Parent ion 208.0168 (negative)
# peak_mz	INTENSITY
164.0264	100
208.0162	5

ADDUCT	[M-H]-
NEUTRAL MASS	209.0244
FORMULA	C10H8ClNO2
FRAGMENTS	164.0264 C9H7ClN-
NEUTRAL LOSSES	CO2 (carbon dioxide) to 164.0264
GROUPS	carboxylic acid, benzene ring, indole, aryl chloride
SMILES	n1(C)c(C(=O)O)c(Cl)c2ccccc21
NAME	3-chloro-1-methyl-1H-indole-2-carboxylic acid
INSTRUMENT	Orbitrap ID-X
COLLISION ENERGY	NCE 20%
